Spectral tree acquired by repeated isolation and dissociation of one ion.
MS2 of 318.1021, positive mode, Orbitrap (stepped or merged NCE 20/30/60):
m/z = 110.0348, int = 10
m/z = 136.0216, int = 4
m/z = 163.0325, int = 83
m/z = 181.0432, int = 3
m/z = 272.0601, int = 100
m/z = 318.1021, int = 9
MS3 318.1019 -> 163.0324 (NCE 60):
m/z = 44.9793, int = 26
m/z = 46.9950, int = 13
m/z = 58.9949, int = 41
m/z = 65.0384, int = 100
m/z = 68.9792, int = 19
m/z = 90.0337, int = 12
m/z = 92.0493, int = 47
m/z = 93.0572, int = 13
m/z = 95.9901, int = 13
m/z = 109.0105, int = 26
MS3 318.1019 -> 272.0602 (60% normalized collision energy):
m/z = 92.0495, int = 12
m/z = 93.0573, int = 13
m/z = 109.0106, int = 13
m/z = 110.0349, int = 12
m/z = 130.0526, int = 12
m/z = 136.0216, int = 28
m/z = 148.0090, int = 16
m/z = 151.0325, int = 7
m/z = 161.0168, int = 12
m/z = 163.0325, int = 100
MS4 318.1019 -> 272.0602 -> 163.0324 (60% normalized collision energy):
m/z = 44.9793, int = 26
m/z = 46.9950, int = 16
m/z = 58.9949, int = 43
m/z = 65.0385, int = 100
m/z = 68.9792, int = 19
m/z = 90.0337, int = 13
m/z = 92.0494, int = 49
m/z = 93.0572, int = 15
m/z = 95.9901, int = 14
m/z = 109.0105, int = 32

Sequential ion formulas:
C14H16N5O2S+ -(C6H9N3O2)-> C8H7N2S+
C14H16N5O2S+ -(C2H6O)-> C12H10N5OS+ -(C4H3N3O)-> C8H7N2S+
Adduct	[M+H]+
Formula	C14H15N5O2S
Smiles	CCOC(=O)c1cnn(-c2ncnc3sc(C)c(C)c23)c1N
